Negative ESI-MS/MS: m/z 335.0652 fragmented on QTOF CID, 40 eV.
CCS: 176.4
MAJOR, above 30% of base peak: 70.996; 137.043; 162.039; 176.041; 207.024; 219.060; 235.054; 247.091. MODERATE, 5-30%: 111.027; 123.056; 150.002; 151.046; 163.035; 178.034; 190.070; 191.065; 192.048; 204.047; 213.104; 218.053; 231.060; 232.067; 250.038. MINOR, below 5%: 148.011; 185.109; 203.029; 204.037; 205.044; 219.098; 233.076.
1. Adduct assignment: [M-H]-
2. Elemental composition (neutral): C14H16N4O2S2
3. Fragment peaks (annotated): 235.054 C11H11N2O2S-, 219.060 C11H11N2OS-, 207.024 C9H7N2O2S-, 191.065 C10H11N2S-, 178.034 C9H8NOS-, 176.041 C9H8N2S-, 162.039 C9H8NS-, 137.043 C8H9S-
4. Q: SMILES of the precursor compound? N(C(=O)c1snnc1C)c1sc2c(c1C(=O)NC)CCCC2
5. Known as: 4-methyl-N-[3-(methylcarbamoyl)-4,5,6,7-tetrahydro-1-benzothiophen-2-yl]-1,2,3-thiadiazole-5-carboxamide
